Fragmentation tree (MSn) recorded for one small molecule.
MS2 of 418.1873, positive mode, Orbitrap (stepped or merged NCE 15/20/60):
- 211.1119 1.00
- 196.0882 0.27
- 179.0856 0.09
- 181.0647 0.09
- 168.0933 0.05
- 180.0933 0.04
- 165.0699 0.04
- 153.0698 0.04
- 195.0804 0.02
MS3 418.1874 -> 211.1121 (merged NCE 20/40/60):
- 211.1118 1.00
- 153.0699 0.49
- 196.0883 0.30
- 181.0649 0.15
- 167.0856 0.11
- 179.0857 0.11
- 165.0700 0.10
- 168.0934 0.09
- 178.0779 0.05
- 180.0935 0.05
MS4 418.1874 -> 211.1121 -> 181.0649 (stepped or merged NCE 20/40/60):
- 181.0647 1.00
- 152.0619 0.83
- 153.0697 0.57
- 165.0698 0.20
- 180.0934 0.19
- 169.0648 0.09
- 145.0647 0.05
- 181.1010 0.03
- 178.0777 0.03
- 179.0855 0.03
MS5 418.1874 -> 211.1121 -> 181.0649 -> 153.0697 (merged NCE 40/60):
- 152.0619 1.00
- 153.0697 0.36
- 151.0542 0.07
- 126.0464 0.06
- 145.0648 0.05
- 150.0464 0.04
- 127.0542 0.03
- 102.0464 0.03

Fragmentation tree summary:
C23H24N5O3+ -(C8H9N5O2)-> C15H15O+ -(C2H6)-> C13H9O+ -(CO)-> C12H9+
ADDUCT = [M+H]+
FORMULA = C23H23N5O3
SMILES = COc1ccc(C(NC(=O)NCc2nc(-c3ccco3)n[nH]2)c2ccc(C)cc2)cc1
